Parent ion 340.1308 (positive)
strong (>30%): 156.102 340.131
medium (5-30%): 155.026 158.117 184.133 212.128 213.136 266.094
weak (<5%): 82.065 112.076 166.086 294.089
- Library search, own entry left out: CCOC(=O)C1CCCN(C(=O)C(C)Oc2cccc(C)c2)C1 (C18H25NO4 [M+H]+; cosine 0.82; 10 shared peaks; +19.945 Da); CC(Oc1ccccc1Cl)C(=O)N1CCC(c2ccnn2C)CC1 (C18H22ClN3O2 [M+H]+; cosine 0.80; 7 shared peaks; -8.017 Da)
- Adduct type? [M+H]+
- What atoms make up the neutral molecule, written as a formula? C17H22ClNO4
- Peak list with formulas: 212.128 C11H18NO3+; 184.133 C10H18NO2+; 158.117 C8H16NO2+; 156.102 C8H14NO2+; 155.026 C8H8ClO+
- Any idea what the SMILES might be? CCOC(=O)C1CCN(C(=O)C(C)Oc2cccc(Cl)c2)CC1
- Instrument: Orbitrap ID-X
- CE: NCE 20
